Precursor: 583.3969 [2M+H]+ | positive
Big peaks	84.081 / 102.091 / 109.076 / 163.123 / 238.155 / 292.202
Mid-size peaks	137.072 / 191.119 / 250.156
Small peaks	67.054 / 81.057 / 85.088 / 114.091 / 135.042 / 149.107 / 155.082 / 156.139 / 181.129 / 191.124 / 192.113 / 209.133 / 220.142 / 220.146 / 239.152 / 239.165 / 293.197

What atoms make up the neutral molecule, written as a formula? C16H25N3O2. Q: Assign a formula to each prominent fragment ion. 292.202 C16H26N3O2+, 250.156 C13H20N3O2+, 238.155 C12H20N3O2+, 191.119 C11H15N2O+, 137.072 C7H9N2O+, 109.076 C6H9N2+, 102.091 C5H12NO+, 84.081 C5H10N+. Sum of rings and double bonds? 6. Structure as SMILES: C1(COC2CCCN(C(=O)Cc3c(C)n[nH]c3C)C2)CC1. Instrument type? Bruker timsTOF Pro 2. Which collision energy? 60 eV. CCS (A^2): 248.5.
